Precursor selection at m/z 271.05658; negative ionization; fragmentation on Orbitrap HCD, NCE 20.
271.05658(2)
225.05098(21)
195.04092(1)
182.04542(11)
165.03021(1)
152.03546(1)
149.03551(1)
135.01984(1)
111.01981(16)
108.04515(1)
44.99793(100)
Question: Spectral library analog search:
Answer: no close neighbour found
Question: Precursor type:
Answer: [M+HCOO]-
Question: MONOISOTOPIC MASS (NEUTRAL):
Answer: 226.0590
Question: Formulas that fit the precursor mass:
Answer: C12H15ClS (+0.3 ppm), C9H10N2O5 (-2.6 ppm), C10H11FN2OS (+3.4 ppm), C8H16FO2PS (-3.9 ppm), C15H8F2 (-4.6 ppm); 8 CHNOPSFCl formulas within 5 ppm
Question: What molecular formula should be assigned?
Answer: C9H10N2O5
Question: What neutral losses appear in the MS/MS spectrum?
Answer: CH2O2 (formic acid from the adduct) to 225.05098
Question: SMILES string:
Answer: O=c1ccn2c(n1)OC1C(O)C(CO)OC12
